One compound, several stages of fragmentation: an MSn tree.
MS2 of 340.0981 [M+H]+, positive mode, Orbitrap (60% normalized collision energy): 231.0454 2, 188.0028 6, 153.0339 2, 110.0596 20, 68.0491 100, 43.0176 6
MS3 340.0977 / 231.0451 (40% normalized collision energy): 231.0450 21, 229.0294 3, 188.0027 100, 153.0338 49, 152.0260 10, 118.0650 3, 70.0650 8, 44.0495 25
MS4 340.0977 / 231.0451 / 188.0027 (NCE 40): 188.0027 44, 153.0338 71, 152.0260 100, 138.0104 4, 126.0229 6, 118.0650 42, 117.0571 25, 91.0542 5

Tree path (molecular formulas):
C16H20Cl2N3O+, minus C6H7NO gives C10H13Cl2N2+, minus C2H5N gives C8H8Cl2N+
{"formula": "C16H19Cl2N3O", "smiles": "Cc1noc(C)c1CN1CCN(c2cccc(Cl)c2Cl)CC1"}
